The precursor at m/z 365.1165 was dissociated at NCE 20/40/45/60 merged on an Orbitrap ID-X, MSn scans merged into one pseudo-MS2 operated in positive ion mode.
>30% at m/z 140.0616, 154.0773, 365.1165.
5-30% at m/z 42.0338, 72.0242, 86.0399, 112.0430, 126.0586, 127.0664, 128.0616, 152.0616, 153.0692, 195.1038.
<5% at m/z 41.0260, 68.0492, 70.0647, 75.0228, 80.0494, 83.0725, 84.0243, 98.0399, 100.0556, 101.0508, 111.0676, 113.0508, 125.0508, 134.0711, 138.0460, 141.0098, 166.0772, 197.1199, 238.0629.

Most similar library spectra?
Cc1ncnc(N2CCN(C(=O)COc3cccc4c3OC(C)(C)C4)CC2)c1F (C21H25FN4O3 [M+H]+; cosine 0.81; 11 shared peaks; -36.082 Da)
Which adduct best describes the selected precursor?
[M+H]+
Exact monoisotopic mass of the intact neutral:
364.1102
Deduce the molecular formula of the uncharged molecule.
C17H18ClFN4O2
Structural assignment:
Cc1ncnc(N2CCN(C(=O)COc3cccc(Cl)c3)CC2)c1F
